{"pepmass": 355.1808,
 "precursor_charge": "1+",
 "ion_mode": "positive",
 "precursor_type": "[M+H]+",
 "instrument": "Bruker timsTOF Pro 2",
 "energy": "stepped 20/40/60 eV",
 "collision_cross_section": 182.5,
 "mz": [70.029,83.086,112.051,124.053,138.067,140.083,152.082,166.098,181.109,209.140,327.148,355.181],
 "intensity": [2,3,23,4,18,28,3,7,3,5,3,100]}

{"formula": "C16H26N4O3S", "smiles": "CCOc1ccnc(N2CCN(S(=O)(=O)CC3CCCC3)CC2)n1"}
